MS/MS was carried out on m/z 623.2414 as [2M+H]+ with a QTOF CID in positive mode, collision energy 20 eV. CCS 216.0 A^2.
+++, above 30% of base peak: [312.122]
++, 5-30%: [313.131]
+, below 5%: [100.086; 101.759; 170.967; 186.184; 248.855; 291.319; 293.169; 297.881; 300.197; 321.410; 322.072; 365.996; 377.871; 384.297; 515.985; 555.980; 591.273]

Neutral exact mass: 311.1169
Elemental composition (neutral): C15H18FNO5
Structural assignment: COc1ccc(F)cc1CC(=O)N1CCOCC1CC(=O)O
